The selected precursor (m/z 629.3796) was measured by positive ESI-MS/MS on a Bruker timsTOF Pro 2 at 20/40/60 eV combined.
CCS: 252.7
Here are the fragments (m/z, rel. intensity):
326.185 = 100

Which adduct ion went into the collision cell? [2M+Na]+. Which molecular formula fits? C17H25N3O2.
